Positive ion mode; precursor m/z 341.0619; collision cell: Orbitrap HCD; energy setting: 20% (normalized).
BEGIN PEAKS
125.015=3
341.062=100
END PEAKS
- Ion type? [M+H]+
- Assigned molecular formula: C17H13ClN4S
- Key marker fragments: 125.015 = chlorobenzyl
- Index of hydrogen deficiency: 13
- Give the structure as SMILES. Cc1ccc(-c2nnc3sc(Cc4cccc(Cl)c4)nn23)cc1
- Name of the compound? 6-(3-chlorobenzyl)-3-(4-methylphenyl)[1,2,4]triazolo[3,4-b][1,3,4]thiadiazole
